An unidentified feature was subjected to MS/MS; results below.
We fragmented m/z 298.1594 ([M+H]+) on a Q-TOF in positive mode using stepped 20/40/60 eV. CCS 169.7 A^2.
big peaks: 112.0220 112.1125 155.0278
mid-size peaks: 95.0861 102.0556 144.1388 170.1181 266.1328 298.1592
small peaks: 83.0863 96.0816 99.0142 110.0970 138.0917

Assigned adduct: [M+H]+. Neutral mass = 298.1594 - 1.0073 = 297.1521 Da.
Searched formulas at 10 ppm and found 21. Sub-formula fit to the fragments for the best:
C14H23N3O2S +3.5 ppm, 98%
C13H25ClFNO3 +4.8 ppm, 71%
C12H25FNO4P +5.4 ppm, 76%
C9H24ClN7S +6.3 ppm, 57%
Annotation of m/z 112.0220 as C5H6NS+ requires C14H23N3O2S; C12H25FNO4P cannot supply it.
Formula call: C14H23N3O2S | +3.5 ppm | RDBE 5
Major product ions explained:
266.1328 C13H20N3OS+, loss of methanol (CH4O)
170.1181 C9H16NO2+, loss of C5H8N2S
155.0278 C6H7N2OS+, loss of C8H17NO
144.1388 C8H18NO+, loss of C6H6N2OS
112.1125 C7H14N+, loss of C7H10N2O2S
112.0220 C5H6NS+, loss of C9H18N2O2
95.0861 C7H11+, loss of C7H13N3O2S
83.0863 C6H11+, loss of C8H13N3O2S
Possible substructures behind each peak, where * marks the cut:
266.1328 *C1(C)CCCN(C(=O)NCCc2nccs2)CC1
170.1181 *C(=O)N1CCCC(C)(OC)CC1
155.0278 *C(=O)NCCc1nccs1
144.1388 *N1CCCC(C)(OC)CC1
All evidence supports C14H23N3O2S with the connectivity COC1(C)CCCN(C(=O)NCCc2nccs2)CC1.
